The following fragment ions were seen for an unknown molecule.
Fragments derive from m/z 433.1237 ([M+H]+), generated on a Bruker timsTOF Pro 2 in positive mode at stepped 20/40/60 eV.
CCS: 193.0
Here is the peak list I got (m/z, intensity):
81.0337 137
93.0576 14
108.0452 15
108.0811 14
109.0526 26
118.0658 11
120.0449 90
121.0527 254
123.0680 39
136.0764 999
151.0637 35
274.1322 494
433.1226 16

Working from [M+H]+: M = 433.1237 - 1.0073 = 432.1164 Da.
Mass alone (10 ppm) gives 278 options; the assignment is C21H21FN2O5S, error +2.1 ppm, RDBE 12.
Fragments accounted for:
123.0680 C7H9NO+, loss of C14H13FNO4S
121.0527 C7H7NO+, loss of C14H15FNO4S
120.0449 C7H6NO+, loss of C14H16FNO4S
81.0337 C5H5O+, loss of C16H17FN2O4S
Matched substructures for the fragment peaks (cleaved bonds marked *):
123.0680 *N(*)c1ccccc1OC
121.0527 *N(*)c1ccccc1OC
120.0449 *N(*)c1ccccc1OC
81.0337 *Cc1ccco1
Conclusion: N-[(furan-2-yl)methyl]-2-[N-(2-methoxyphenyl)-4-fluorobenzenesulfonamido]-N-methylacetamide, C21H21FN2O5S, C(=O)(CN(c1ccccc1OC)S(=O)(=O)c1ccc(F)cc1)N(C)Cc1ccco1.
